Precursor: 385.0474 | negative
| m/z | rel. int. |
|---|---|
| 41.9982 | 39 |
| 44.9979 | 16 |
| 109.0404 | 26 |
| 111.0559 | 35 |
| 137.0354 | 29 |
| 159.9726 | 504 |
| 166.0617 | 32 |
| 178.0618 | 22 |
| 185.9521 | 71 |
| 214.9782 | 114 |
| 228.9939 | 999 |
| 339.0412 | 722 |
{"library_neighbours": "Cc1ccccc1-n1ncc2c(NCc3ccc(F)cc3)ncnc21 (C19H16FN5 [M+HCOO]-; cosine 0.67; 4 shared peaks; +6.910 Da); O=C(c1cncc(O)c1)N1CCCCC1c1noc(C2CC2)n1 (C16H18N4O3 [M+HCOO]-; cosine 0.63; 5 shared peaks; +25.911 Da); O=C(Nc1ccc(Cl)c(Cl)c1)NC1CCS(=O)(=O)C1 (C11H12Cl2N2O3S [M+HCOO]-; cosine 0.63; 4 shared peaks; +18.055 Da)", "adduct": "[M+HCOO]-", "neutral_mass": "340.0494", "candidate_formulas": "C13H14ClN4O3P (0.0 ppm), C14H14Cl2N4O2 (-0.5 ppm), C8H14ClF4N4O2P (+3.8 ppm); 65 CHNOPSFCl formulas within 5 ppm", "formula": "C14H14Cl2N4O2", "rdbe": "9", "smiles": "Cc1noc(C2CN(CC(=O)Nc3ccc(Cl)c(Cl)c3)C2)n1", "instrument": "Orbitrap ID-X", "collision_energy": "stepped or merged NCE 20/30/60"}
